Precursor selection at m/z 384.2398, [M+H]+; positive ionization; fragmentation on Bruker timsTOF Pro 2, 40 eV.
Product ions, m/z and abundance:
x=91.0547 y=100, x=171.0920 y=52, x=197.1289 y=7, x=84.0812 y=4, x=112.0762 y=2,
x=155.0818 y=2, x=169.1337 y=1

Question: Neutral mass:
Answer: 383.2321
Question: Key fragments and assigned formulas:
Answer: 197.1289 C10H17N2O2+; 171.0920 C11H11N2+; 91.0547 C7H7+; 84.0812 C5H10N+
Question: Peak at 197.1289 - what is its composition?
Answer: C10H17N2O2+
Question: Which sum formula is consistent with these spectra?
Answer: C21H29N5O2
Question: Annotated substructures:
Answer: amide, urea, benzene ring, piperidine, pyrazole
Question: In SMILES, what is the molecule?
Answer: CC(C)NC(=O)C1CCCN(C(=O)NCc2cnn(Cc3ccccc3)c2)C1
